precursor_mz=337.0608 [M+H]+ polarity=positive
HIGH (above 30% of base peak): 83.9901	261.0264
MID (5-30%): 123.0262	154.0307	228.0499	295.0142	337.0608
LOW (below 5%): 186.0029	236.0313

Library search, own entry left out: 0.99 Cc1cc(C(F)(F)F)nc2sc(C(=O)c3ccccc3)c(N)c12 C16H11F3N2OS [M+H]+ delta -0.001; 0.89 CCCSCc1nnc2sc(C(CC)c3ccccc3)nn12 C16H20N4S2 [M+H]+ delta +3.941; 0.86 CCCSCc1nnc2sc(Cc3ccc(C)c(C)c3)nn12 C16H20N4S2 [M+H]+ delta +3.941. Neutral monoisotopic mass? 336.0537. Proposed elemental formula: C14H16N4S3. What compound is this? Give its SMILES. CC(C)SCc1nnc2sc(CSc3ccccc3)nn12. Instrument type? Orbitrap ID-X. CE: NCE 30%.
